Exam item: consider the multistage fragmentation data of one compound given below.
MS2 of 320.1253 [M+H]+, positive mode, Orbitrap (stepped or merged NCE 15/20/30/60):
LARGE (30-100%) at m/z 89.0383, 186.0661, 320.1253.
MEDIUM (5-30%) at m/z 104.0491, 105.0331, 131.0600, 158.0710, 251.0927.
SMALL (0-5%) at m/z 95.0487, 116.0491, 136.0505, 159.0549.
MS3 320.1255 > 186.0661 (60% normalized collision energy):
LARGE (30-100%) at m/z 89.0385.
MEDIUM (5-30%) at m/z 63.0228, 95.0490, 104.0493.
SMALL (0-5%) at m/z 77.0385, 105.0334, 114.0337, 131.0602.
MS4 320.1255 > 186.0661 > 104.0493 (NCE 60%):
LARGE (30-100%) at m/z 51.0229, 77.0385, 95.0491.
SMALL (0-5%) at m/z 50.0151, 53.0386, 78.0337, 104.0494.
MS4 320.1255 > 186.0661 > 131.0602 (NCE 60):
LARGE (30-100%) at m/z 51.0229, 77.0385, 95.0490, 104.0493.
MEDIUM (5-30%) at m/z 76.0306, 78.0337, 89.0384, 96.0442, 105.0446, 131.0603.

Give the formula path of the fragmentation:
C16H14N7O+ -(C6H6N4)-> C10H8N3O+ -(C3H2N2O)-> C7H6N+
C16H14N7O+ -(C6H6N4)-> C10H8N3O+ -(C2HNO)-> C8H7N2+
Question: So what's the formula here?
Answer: C16H13N7O
Question: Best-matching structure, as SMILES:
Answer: c1ncnn1Cc1ccc(C(=O)Nc2ccnc3ccnn23)cc1
